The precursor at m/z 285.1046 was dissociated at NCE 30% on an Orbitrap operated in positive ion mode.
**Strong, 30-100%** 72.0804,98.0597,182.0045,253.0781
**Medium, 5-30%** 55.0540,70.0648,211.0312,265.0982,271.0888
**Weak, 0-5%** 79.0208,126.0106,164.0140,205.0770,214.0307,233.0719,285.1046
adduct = [M+H]+
neutral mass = 284.0972
precursor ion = C13H15F2N2O3+
fragments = 253.0781 C12H11F2N2O2+; 98.0597 C5H8NO+; 72.0804 C4H10N+
neutral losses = CH4O (methanol) to 253.0781
diagnostic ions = 70.0648 = pyrrolinium (proline/pyrrolidine immonium)
formula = C13H14F2N2O3
rdbe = 7
groups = ester; methoxy; urea; benzene ring; pyrrolidine; aryl fluoride
smiles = c1cc(F)c(C(=O)OC)c(F)c1NC(=O)N1CCCC1
